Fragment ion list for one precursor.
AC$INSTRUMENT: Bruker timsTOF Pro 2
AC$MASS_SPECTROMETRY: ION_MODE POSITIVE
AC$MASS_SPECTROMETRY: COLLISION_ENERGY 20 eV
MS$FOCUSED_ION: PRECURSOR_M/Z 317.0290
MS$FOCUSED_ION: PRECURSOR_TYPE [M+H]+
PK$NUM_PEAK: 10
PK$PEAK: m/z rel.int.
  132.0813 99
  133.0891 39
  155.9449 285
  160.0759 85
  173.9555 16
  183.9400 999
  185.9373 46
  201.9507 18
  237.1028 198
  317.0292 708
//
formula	C15H13BrN2O
smiles	Cc1ccc2c(c1)N(C(=O)c1ncccc1Br)CC2
